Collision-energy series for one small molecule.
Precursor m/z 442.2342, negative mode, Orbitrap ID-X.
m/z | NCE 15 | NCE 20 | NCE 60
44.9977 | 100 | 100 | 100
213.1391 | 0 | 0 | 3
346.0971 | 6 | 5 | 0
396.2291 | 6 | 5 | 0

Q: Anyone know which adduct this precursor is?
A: [M+HCOO]-
Q: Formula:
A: C23H31N3O3
Q: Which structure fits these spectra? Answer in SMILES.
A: O=C(Cn1c(C2CCCCC2)nc2ccccc21)N1CCOC2(CCOCC2)C1
